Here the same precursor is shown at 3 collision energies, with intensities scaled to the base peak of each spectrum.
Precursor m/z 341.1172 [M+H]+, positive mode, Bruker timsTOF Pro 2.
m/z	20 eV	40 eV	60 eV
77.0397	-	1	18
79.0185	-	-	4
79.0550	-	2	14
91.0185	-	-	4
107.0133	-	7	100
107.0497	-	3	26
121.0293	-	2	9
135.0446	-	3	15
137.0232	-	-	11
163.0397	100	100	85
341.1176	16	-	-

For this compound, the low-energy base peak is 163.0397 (C9H7O3+) and the high-energy base peak is 107.0133 (C6H3O2+).
fragments: 163.0397 C9H7O3+; 137.0232 C7H5O3+; 135.0446 C8H7O2+; 107.0497 C7H7O+; 107.0133 C6H3O2+; 79.0550 C6H7+; 77.0397 C6H5+
formula: C15H20N2O5S
smiles: CC1CN(C(=O)c2cccc3c2OCCO3)CCN1S(C)(=O)=O
